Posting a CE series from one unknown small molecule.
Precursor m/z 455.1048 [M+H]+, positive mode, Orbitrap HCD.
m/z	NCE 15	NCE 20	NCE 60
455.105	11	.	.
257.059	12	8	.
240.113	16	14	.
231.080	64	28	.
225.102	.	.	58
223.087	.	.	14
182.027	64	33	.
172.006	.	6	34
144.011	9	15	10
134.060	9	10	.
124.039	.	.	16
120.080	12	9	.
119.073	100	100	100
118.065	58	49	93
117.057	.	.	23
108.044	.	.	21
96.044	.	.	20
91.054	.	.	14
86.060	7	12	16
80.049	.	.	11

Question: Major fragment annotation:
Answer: 257.059 C10H13N2O4S+, 231.080 C9H15N2O3S+, 182.027 C8H8NO2S+, 172.006 C6H6NO3S+, 144.011 C5H6NO2S+, 120.080 C8H10N+, 119.073 C8H9N+, 118.065 C8H8N+
Question: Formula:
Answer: C18H22N4O6S2
Question: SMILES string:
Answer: Cn1cc(S(=O)(=O)N2CCOCC2)cc1C(=O)NS(=O)(=O)N1CCc2ccccc21
